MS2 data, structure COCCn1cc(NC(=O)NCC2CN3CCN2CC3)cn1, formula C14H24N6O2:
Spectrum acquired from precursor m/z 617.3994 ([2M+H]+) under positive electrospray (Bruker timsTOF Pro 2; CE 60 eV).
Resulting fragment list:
tall, 30-100%: m/z 125.1079 [C7H13N2+] 142.1347 [C7H16N3+] 309.2045 [C14H25N6O2+]
medium, 5-30%: m/z 97.0769 [C5H9N2+] 168.0769 [C7H10N3O2+] 168.1139 [C8H14N3O+] 223.1204 [C10H15N4O2+] 266.1613 [C12H20N5O2+]
short, 0-5%: m/z 70.0653 [C4H8N+] 82.0658 [C5H8N+] 110.0840 [C6H10N2+] 113.1076 [C6H13N2+] 142.0967 [C6H12N3O+] 185.1031 [C7H13N4O2+]
